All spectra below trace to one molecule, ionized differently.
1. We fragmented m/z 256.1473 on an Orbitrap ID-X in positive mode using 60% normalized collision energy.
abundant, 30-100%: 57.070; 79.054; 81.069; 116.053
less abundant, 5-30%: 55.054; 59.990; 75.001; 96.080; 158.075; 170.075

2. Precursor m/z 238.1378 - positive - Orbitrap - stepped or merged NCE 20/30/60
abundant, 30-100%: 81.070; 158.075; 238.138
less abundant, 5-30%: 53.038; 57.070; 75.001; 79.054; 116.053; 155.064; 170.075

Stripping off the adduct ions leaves 255.1400 from 256.1473 as [M+H]+; 255.1411 from 238.1378 as [M+H-H2O]+.
Suggest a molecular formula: C12H21N3OS
Product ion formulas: from the [M+H-H2O]+ precursor, 170.075 C7H12N3S+, 158.075 C6H12N3S+, 81.070 C6H9+, 79.054 C6H7+, 57.070 C4H9+
What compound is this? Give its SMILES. CC(C)(C)c1nsc(NCC2(O)CCCC2)n1
